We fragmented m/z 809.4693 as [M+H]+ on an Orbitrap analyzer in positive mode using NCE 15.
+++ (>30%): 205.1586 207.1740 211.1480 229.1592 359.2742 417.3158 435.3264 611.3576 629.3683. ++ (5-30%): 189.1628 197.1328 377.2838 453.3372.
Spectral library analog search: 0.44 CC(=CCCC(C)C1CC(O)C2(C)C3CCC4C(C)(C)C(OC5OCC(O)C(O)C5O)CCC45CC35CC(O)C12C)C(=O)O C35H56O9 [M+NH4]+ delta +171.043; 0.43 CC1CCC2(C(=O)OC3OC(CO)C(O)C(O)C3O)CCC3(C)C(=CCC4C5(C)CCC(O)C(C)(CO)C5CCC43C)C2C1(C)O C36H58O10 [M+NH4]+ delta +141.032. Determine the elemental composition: C43H68O14. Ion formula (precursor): C43H69O14+. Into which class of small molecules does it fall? Prenol lipids / Terpene glycosides. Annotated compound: Gymnemic acid II. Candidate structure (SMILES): CCC(C)C(=O)OC1C(O)C2(COC(C)=O)C(O)CC3(C)C(=CCC4C5(C)CCC(OC6OC(C(=O)O)C(O)C(O)C6O)C(C)(CO)C5CCC43C)C2CC1(C)C. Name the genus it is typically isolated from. Gymnema.
